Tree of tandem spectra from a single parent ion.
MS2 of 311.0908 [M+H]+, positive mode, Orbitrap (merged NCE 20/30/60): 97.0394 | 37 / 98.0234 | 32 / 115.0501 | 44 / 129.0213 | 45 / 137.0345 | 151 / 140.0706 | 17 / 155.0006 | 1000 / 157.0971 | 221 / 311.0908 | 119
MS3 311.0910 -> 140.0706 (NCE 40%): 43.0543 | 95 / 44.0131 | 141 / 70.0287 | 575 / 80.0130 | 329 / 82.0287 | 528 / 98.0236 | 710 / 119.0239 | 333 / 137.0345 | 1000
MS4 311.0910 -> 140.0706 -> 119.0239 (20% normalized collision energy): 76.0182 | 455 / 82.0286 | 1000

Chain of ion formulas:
C13H16ClN4O3+ -(C6H6ClN3O)-> C7H10NO2+
FORMULA: C13H15ClN4O3
SMILES: CC(C)N1C(=O)CC(NC(=O)Nc2cncc(Cl)c2)C1=O
